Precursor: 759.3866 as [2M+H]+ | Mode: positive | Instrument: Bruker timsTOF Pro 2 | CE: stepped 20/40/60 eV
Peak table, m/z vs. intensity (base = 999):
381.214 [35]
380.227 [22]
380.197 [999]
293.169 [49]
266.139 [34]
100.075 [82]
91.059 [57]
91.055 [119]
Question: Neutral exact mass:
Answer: 379.1896
Question: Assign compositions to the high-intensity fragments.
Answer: 380.197 C22H26N3O3+, 100.075 C5H10NO+, 91.055 C7H7+
Question: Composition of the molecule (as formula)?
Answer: C22H25N3O3
Question: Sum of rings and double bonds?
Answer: 12
Question: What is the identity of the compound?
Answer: rac-(2R,6R)-4-benzyl-6-methyl-N-(2-oxo-1,2,3,4-tetrahydroquinolin-7-yl)morpholine-2-carboxamide
Question: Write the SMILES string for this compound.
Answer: CC1CN(Cc2ccccc2)CC(C(=O)Nc2ccc3c(c2)NC(=O)CC3)O1
